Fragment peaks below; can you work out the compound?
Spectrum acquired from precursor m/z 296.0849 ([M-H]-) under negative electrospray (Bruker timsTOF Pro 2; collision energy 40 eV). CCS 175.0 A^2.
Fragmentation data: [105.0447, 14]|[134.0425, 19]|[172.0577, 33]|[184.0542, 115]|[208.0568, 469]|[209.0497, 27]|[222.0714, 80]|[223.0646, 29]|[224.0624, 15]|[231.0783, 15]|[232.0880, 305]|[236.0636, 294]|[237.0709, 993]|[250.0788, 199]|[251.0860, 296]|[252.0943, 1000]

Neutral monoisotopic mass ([M-H]-): 296.0849 + 1.0073 = 297.0922 Da
35 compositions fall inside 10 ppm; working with C16H12FN3O2 (+2.8 ppm; RDBE 12).
Fragments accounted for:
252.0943 C15H11FN3-, loss of carbon dioxide (CO2)
250.0788 C15H9FN3-, loss of formic acid (or H2O + CO) (CH2O2)
236.0636 C14H7FN3-, loss of C2H4O2
232.0880 C15H10N3-, loss of CHFO2
172.0577 C11H7FN-, loss of C5H4N2O2
Fragment-to-structure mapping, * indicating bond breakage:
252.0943 *c1cc(C=Cc2ccnn2C)nc2cc(F)ccc12
250.0788 *c1cc(C=Cc2ccnn2C)nc2cc(F)ccc12
236.0636 *c1cc(C=Cc2ccnn2*)nc2cc(F)ccc12
232.0880 *c1ccc2c(*)cc(C=Cc3ccnn3C)nc2c1
Pretty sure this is Cn1nccc1C=Cc1cc(C(=O)O)c2ccc(F)cc2n1 - formula checks out as C16H12FN3O2.
